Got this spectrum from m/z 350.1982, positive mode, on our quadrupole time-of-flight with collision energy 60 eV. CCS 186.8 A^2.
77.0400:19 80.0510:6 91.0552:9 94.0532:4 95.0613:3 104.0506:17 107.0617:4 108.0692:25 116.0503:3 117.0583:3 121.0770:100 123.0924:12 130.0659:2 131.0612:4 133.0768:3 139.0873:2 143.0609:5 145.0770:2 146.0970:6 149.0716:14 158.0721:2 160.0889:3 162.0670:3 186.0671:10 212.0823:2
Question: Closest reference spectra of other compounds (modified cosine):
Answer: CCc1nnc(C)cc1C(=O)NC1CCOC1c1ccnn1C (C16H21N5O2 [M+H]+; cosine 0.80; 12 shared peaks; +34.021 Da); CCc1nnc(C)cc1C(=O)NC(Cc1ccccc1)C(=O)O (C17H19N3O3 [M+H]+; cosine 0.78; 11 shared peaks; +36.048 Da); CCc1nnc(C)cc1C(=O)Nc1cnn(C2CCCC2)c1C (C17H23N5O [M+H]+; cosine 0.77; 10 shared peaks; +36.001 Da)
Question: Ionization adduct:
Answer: [M+H]+
Question: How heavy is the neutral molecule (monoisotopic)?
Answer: 349.1903
Question: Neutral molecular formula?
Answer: C20H23N5O
Question: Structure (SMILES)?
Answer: c1(-n2ncc(NC(=O)c3cc(C)nnc3CC)c2C(C)C)ccccc1
